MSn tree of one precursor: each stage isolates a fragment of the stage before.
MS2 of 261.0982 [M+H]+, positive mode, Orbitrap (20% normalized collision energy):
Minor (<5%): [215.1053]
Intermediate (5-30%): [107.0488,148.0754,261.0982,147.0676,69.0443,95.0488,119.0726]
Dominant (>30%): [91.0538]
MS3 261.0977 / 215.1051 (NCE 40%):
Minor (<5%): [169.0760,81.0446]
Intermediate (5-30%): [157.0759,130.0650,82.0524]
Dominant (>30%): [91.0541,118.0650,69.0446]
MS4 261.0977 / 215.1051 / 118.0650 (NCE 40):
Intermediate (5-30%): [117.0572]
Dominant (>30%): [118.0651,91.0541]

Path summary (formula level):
C12H13N4O3+, minus NO2 gives C12H13N3O+, minus C4H5N2O gives C8H8N+
FORMULA: C12H12N4O3
SMILES: O=C(Cn1ccnc1[N+](=O)[O-])NCc1ccccc1
NAME: Benznidazole
